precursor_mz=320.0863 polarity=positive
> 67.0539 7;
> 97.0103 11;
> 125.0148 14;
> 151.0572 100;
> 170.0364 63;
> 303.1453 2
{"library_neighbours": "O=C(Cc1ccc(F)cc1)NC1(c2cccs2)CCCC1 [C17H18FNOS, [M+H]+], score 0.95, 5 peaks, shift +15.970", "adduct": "[M+H]+", "neutral_mass": "319.0798", "formula": "C17H18ClNOS", "fragments": "170.0364 C8H9ClNO+, 151.0572 C9H11S+, 125.0148 C7H6Cl+, 97.0103 C5H5S+, 67.0539 C5H7+", "smiles": "O=C(Cc1ccccc1Cl)NC1(c2cccs2)CCCC1", "instrument": "Orbitrap ID-X", "collision_energy": "NCE 30"}
